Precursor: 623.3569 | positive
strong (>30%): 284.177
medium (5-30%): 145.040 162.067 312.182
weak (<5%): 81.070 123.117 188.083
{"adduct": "[2M+H]+", "neutral_mass": "311.1746", "formula": "C17H21N5O", "fragments": "312.182 C17H22N5O+, 123.117 C9H15+", "rdbe": "10", "groups": "amide; benzene ring; pyrrolidine", "smiles": "CC1CC2CCCCC2N1C(=O)c1cccc(-n2cnnn2)c1", "name": "2-methyl-1-[3-(1H-1,2,3,4-tetrazol-1-yl)benzoyl]-octahydro-1H-indole", "instrument": "Bruker timsTOF Pro 2", "collision_energy": "40 eV", "ccs": "246.3"}
